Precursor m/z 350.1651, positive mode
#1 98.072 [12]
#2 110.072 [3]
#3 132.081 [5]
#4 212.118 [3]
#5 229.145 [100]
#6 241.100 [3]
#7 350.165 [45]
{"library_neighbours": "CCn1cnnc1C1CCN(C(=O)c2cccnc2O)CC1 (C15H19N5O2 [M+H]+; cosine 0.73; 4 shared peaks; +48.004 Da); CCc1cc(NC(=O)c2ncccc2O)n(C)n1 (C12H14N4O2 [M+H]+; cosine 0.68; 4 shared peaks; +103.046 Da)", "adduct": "[M+H]+", "formula": "C16H23N5O2S", "fragments": "229.145 C13H17N4+, 132.081 C9H10N+, 98.072 C4H8N3+", "groups": "aniline nitrogen, sulfonamide, benzene ring", "smiles": "CCc1nc(CNc2ccc(C)c(S(=O)(=O)NC3CC3)c2C)n[nH]1", "instrument": "Bruker timsTOF Pro 2", "collision_energy": "20 eV", "ccs": "174.9"}
